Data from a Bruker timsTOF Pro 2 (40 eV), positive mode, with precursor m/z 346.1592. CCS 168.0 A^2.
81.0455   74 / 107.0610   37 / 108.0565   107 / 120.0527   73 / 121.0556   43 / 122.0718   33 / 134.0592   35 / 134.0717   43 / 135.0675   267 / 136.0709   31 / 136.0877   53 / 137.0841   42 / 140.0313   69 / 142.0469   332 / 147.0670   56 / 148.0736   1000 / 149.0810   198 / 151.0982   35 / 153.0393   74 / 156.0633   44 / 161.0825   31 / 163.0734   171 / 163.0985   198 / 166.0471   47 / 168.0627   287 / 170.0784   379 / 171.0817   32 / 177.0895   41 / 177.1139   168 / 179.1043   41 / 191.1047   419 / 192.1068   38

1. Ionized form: [M+H]+
2. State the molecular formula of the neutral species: C16H17F2N7
3. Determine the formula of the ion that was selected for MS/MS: C16H18F2N7+
4. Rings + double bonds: 11
5. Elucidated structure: Cn1nnc2c(N3CCCN(c4ccc(F)c(F)c4)CC3)ncnc21
